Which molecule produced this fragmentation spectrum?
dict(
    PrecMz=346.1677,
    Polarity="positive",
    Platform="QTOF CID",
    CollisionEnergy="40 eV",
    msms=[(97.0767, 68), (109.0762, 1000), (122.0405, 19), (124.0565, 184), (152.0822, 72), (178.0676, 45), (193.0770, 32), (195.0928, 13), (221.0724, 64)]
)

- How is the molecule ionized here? [M+H]+
- So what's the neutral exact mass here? 345.1601
- Product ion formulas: 152.0822 C7H10N3O+; 124.0565 C7H7FN+; 109.0762 C6H9N2+
- What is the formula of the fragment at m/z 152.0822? C7H10N3O+
- Formula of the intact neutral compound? C17H20FN5O2
- Please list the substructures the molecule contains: lactam; urea; benzene ring; pyrazole; aryl fluoride
- SMILES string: c1ccc(F)c(N2CCC(NC(=O)NCc3cnn(C)c3C)C2=O)c1
